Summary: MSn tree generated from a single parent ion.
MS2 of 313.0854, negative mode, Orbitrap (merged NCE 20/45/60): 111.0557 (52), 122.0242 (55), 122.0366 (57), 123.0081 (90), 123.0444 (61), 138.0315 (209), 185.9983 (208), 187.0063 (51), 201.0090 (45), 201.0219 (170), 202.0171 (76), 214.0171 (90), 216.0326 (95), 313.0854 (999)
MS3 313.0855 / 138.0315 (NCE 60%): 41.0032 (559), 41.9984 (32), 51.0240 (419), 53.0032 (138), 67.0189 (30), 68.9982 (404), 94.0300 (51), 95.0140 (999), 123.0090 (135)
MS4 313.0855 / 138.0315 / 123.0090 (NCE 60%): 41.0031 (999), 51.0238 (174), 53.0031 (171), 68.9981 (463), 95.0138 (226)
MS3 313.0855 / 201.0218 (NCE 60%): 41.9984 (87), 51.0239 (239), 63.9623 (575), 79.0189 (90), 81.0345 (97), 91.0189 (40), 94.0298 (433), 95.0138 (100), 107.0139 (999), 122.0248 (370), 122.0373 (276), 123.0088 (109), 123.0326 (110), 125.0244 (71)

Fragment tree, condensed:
C13H17N2O5S-, minus C5H8N2O gives C8H9O4S-
adduct	[M-H]-
formula	C13H18N2O5S
smiles	COc1ccc(S(=O)(=O)NCC(=O)NC2CC2)cc1OC
name	N-cyclopropyl-2-{[(3,4-dimethoxyphenyl)sulfonyl]amino}acetamide
